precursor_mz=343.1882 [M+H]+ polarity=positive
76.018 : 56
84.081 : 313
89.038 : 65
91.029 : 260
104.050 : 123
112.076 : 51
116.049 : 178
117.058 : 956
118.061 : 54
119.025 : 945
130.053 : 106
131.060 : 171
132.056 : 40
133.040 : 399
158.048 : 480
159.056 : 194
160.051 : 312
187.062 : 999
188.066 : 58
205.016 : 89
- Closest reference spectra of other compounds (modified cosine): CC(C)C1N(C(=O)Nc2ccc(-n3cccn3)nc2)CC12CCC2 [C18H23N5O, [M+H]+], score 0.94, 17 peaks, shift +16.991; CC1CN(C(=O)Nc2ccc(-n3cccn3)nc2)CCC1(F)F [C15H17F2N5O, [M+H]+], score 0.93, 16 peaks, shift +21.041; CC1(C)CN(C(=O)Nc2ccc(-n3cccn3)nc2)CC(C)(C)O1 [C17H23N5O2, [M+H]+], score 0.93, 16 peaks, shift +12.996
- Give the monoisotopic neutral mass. 342.1804
- Molecular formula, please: C17H22N6O2
- Any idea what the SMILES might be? CCNC(=O)C1CCCN(C(=O)Nc2ccc(-n3cccn3)nc2)C1
- Which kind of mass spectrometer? Bruker timsTOF Pro 2
- Which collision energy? 60 eV
- Collision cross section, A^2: 185.1
